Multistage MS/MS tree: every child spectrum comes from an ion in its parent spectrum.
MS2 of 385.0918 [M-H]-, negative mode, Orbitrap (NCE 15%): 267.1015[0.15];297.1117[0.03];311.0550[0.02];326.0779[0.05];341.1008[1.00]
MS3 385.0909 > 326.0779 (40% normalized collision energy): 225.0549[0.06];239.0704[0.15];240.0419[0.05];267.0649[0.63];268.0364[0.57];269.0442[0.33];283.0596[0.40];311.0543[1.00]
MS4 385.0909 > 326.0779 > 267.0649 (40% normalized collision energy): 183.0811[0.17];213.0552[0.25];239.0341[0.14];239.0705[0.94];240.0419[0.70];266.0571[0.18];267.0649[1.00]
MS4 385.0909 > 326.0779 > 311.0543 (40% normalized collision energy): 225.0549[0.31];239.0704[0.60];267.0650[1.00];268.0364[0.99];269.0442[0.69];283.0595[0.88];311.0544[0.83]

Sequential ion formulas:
C20H17O8- -(C2H3O2)-> C18H14O6- -(C2H3O2)-> C16H11O4-
C20H17O8- -(C2H3O2)-> C18H14O6- -(CH3)-> C17H11O6-
Formula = C20H18O8
Class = Benzenoids > Benzene and substituted derivatives > Biphenyls and derivatives
Smiles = COc1cc(-c2ccc(O)cc2)c(OC)c(O)c1C1=CC(=O)OC1CC(=O)O
Name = Terphenolide
